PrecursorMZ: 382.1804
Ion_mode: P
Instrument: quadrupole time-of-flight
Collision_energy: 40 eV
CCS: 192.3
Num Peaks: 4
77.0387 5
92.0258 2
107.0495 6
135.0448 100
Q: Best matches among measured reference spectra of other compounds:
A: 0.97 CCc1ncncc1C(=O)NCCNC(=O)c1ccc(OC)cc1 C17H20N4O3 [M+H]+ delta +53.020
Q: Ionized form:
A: [M+H]+
Q: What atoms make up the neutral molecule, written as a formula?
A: C18H27N3O4S
Q: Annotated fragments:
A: 135.0448 C8H7O2+, 107.0495 C7H7O+, 77.0387 C6H5+
Q: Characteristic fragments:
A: 135.0448 = methylenedioxybenzyl or methoxybenzoyl; 77.0387 = phenyl
Q: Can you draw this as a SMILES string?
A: N1(S(=O)(=O)N2CCC(C)CC2)CCN(C(=O)c2ccc(OC)cc2)CC1
